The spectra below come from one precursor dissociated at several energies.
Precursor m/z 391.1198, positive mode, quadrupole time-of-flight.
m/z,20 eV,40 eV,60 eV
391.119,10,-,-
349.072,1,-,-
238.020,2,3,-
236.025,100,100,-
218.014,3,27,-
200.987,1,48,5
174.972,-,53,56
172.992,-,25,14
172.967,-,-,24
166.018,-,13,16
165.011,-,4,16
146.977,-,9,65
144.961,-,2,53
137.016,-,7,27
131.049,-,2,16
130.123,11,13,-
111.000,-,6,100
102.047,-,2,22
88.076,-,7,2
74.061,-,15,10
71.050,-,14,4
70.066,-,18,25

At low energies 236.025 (C9H12Cl2NO2+) dominates the spectrum; 111.000 (C6H4Cl+) does so at high energies.
Adduct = [M+H]+
Fragments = 236.025 C9H12Cl2NO2+; 218.014 C9H10Cl2NO+; 200.987 C9H7Cl2O+; 174.972 C7H5Cl2O+; 172.992 C8H7Cl2+; 165.011 C9H6ClO+; 146.977 C6H5Cl2+; 144.961 C6H3Cl2+
Formula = C17H24Cl2N2O4
Smiles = CC(C)OC1CC(NC(=O)NCC(O)COc2cccc(Cl)c2Cl)C1
